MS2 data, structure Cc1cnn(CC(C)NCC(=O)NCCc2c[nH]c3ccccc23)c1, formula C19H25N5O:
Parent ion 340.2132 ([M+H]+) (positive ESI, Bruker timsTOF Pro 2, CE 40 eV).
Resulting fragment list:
peak_mz	70.066	95.061	115.087	117.070	123.092	143.073	144.081	152.119
Abund	10	2	5	2	7	2	100	13
annotation	C4H8N+	C5H7N2+	C5H11N2O+	-	C7H11N2+	C10H9N+	C10H10N+	C8H14N3+
CCS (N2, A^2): 179.9
